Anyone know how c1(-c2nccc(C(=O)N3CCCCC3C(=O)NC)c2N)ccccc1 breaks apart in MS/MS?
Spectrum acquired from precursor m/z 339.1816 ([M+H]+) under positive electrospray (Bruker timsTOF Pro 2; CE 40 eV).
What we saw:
84.0811 167 C5H10N+
141.1034 41 C7H13N2O+
142.0661 149
143.1188 59 C7H15N2O+
154.0658 82 C11H8N+
168.0690 121 C11H8N2+
169.0766 683 C11H9N2+
171.0923 189 C11H11N2+
179.0613 22 C12H7N2+
183.0923 33 C12H11N2+
197.0715 999 C12H9N2O+
199.0872 87 C12H11N2O+
252.1497 77 C16H18N3+
264.1496 27 C17H18N3+
280.1451 211 C17H18N3O+
308.1398 55 C18H18N3O2+
339.1822 445 C19H23N4O2+
CCS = 185.3
